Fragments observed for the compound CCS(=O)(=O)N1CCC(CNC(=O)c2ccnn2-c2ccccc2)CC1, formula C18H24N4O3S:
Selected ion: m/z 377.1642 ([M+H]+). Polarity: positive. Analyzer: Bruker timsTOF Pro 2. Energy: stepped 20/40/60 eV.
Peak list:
89.039 2
98.097 2 C6H12N+
116.050 9
130.030 2
142.053 3
143.061 3 C9H7N2+
144.045 3
144.068 2 C9H8N2+
145.041 3 C5H9N2OS+
145.077 7 C9H9N2+
171.056 100 C10H7N2O+
190.090 5 C8H16NO2S+
377.165 79 C18H25N4O3S+
